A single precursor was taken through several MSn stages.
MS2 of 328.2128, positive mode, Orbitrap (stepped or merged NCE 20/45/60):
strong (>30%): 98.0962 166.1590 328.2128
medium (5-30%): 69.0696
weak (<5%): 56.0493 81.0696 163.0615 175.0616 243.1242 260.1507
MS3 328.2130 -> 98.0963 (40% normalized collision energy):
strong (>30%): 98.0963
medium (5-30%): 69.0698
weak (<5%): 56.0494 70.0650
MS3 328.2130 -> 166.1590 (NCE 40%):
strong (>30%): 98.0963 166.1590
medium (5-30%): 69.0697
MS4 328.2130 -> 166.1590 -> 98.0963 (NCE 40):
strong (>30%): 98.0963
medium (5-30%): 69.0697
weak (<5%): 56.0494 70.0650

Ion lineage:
C18H26N5O+ -(C12H14N4O)-> C6H12N+
C18H26N5O+ -(C7H6N4O)-> C11H20N+ -(C5H8)-> C6H12N+
{"adduct": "[M+H]+", "formula": "C18H25N5O", "smiles": "O=c1ccc(-n2cccn2)nn1CC1CCN(C2CCCC2)CC1"}
